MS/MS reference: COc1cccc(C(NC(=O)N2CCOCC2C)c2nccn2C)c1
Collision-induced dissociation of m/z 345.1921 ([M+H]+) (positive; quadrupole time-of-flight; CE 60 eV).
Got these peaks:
dominant [30-100%]: 157.0765; 158.0842; 186.0792
intermediate [5-30%]: 185.0715; 201.1029
minor [0-5%]: 132.0689; 143.0608; 171.0564
